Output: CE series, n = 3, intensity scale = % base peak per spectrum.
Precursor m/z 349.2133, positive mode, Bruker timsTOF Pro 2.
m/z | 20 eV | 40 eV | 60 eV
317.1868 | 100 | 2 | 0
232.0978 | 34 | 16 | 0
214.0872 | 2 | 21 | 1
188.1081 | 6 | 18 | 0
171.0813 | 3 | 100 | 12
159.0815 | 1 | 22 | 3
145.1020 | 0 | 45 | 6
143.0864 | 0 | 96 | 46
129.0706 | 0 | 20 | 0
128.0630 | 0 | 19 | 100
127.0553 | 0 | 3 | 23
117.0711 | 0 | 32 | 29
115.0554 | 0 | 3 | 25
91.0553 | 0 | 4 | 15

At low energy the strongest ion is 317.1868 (C18H25N2O3+), but at high energy 128.0630 (C10H8+) outgrows it.
Adduct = [M+H]+
Fragments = 317.1868 C18H25N2O3+; 232.0978 C13H14NO3+; 214.0872 C13H12NO2+; 188.1081 C12H14NO+; 171.0813 C12H11O+; 159.0815 C11H11O+; 145.1020 C11H13+; 143.0864 C11H11+
Formula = C19H28N2O4
Smiles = CCC(C)(CNC(=O)N1CCC(c2ccccc2C(=O)O)CC1)OC
